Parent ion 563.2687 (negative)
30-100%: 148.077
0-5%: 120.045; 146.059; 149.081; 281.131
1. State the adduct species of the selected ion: [2M-H]-
2. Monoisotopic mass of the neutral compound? 282.1368
3. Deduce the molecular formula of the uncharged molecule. C17H18N2O2
4. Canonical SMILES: c12cccc(O)c1N(C(=O)C(C)c1cccnc1)CCC2
5. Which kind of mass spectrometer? Bruker timsTOF Pro 2
6. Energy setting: 60 eV
